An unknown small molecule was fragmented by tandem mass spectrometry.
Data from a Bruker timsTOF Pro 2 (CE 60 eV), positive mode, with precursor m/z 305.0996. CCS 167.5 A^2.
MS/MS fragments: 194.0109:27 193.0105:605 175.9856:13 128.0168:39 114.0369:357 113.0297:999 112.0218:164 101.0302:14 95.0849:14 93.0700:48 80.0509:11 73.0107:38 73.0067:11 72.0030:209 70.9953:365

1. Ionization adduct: [M+H]+
2. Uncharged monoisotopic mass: 304.0915
3. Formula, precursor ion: C12H21N2O3S2+
4. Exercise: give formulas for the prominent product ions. 193.0105 C5H9N2O2S2+, 113.0297 C5H7NS+, 112.0218 C5H6NS+
5. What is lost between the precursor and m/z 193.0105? C7H12O
6. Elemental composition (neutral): C12H20N2O3S2
7. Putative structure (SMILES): Cc1nc(C)c(S(=O)(=O)NC2CCCC2(C)CO)s1
